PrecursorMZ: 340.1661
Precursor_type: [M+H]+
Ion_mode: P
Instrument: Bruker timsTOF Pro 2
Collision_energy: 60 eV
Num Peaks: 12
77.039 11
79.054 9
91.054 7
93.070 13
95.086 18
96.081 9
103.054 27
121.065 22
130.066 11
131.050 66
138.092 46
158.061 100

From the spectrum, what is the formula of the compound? C19H21N3O3
Predicted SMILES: O=C1CC2(NC(=O)Cc3cc4ccccc4c(=O)[nH]3)CCCCC2N1
